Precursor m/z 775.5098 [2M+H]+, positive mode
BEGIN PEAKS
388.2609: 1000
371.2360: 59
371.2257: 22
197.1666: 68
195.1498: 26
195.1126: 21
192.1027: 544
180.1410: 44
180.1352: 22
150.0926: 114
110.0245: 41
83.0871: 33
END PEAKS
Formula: C22H33N3O3
Fragments: 388.2609 C22H34N3O3+, 192.1027 C11H14NO2+, 150.0926 C9H12NO+
Smiles: Cc1onc(C2CCCCC2)c1C(=O)N1CCC2CC(CC(N)=O)CCC2C1
Instrument: Bruker timsTOF Pro 2
Collision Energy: 60 eV
Ccs: 278.3
